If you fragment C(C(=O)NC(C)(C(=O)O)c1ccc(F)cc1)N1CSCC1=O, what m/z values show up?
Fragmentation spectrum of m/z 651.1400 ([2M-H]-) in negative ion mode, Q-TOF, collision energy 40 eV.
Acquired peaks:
# dominant [above 30% of base peak]
281.077
# intermediate [5-30%]
195.029 116.017 235.089
# minor [below 5%]
263.066 325.067 233.073 212.055 161.041
CCS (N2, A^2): 240.1
